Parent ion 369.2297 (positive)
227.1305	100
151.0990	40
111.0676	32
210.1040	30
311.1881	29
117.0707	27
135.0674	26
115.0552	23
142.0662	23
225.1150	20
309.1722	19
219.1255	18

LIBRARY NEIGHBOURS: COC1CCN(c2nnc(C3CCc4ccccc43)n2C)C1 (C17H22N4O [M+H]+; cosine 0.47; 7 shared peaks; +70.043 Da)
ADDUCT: [M+H]+
CANDIDATE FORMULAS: C13H30ClFN8O (+2.5 ppm), C21H28N4O2 (+3.3 ppm), C16H28F4N4O (+6.8 ppm), C14H33FN6S2 (+8.7 ppm); 39 CHNOPSFCl formulas within 10 ppm
FORMULA: C21H28N4O2
SMILES: CC1COC(c2ccccc2C)CN1c1nccc(NC2CCCOC2)n1
INSTRUMENT: Bruker timsTOF Pro 2
COLLISION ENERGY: 60 eV
CCS: 198.3
